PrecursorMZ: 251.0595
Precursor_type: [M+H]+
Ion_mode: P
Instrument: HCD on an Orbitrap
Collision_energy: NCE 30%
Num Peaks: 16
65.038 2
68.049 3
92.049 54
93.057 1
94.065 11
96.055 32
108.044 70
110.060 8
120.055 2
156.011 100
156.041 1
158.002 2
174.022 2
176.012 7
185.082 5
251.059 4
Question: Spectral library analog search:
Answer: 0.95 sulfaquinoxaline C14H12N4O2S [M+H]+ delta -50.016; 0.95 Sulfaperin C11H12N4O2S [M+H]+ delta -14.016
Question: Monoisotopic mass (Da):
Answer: 250.0524
Question: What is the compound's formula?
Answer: C10H10N4O2S
Question: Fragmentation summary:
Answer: 156.011 C6H6NO2S+, 96.055 C4H6N3+, 92.049 C6H6N+
Question: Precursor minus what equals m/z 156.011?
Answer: C4H5N3
Question: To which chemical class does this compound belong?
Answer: Benzenesulfonamides
Question: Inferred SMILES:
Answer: O=S(=O)(Nc1ncccn1)c1ccc(N)cc1
Question: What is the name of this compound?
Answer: sulfadiazine
